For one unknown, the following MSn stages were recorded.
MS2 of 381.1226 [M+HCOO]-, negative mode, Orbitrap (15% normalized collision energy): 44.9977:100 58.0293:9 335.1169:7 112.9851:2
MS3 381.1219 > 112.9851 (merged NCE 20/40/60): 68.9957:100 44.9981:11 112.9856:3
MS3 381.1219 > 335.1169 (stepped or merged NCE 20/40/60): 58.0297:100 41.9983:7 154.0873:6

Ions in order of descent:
C18H22ClN2O5- -(CH2O2)-> C17H20ClN2O3-
Formula: C17H21ClN2O3
Smiles: CC(=O)NC(CC(=O)N1CCOCC12CC2)c1ccc(Cl)cc1
